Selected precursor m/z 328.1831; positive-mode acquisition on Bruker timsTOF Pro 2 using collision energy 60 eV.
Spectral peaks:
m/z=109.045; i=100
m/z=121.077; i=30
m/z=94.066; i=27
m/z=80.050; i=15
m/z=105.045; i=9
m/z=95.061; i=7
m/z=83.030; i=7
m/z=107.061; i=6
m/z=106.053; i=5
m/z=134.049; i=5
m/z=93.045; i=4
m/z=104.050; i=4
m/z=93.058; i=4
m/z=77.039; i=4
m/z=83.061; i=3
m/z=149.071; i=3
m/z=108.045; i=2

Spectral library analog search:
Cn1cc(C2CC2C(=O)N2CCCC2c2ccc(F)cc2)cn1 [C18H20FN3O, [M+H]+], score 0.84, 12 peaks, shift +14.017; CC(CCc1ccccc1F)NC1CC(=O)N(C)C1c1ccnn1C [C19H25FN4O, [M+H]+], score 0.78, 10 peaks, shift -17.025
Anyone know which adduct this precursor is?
[M+H]+
Give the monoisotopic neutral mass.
327.1747
Formula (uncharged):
C19H22FN3O
What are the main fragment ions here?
134.049 C7H6N2O+; 121.077 C7H9N2+; 109.045 C7H6F+; 106.053 C6H6N2+; 105.045 C6H5N2+; 104.050 C7H6N+; 94.066 C6H8N+; 93.045 C5H5N2+
Groups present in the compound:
amide, benzene ring, pyrazole, aryl fluoride
Give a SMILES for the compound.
Cn1cc(C2CC2C(=O)NC2(c3ccc(F)cc3)CCCC2)cn1
